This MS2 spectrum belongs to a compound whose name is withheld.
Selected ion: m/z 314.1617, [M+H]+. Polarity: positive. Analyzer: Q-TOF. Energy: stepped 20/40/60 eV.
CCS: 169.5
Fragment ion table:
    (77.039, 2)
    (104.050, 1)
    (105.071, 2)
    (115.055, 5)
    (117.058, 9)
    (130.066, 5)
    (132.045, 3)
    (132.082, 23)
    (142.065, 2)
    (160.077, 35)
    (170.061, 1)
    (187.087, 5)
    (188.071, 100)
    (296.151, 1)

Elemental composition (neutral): C16H19N5O2. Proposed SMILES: c1(N2CCCC2=O)ccccc1C(=O)NC(C)c1nnc(C)[nH]1. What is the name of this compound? N-[1-(5-methyl-4H-1,2,4-triazol-3-yl)ethyl]-2-(2-oxopyrrolidin-1-yl)benzamide.
